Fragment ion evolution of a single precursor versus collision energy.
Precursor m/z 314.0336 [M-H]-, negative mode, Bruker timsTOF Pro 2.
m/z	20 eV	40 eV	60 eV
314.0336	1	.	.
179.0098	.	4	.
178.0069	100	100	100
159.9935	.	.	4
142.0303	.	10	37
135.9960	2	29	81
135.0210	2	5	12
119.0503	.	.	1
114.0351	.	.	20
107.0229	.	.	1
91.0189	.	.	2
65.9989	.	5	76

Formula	C15H10ClN3O3
Smiles	O=C(Nc1cnccc1O)c1cc(-c2cccc(Cl)c2)on1
